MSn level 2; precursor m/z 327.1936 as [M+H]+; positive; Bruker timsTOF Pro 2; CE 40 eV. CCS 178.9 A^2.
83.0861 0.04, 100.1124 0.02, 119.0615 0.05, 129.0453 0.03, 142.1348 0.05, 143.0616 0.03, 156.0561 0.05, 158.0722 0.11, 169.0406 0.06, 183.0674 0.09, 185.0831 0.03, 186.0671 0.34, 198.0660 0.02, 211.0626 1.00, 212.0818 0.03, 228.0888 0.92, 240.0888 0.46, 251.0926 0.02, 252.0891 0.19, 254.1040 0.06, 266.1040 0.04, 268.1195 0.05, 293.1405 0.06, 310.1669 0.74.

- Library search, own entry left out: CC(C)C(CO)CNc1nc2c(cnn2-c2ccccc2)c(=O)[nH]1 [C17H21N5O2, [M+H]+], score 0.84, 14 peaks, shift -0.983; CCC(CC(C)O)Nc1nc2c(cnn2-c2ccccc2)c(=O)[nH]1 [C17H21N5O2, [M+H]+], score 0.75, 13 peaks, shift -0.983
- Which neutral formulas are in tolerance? C17H22N6O (+2.5 ppm), C13H27FN2O6 (+3.1 ppm), C13H30N2O5S (-3.7 ppm); 33 CHNOPSFCl formulas within 10 ppm
- Proposed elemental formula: C17H22N6O
- Functional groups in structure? primary amine, benzene ring, pyrazole, pyrimidine
- Structure, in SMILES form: CC(C)CC(CN)Nc1nc2c(cnn2-c2ccccc2)c(=O)[nH]1
